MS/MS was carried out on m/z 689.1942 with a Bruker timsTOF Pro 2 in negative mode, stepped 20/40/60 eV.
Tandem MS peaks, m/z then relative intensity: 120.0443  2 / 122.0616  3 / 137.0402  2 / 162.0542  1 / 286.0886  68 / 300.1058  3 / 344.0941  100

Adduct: [2M-H]-
Formula: C18H16FNO5
Smiles: O=C(O)COc1cccc(CNC(=O)C2Cc3cccc(F)c3O2)c1
Name: 2-(3-{[(7-fluoro-2,3-dihydro-1-benzofuran-2-yl)formamido]methyl}phenoxy)acetic acid
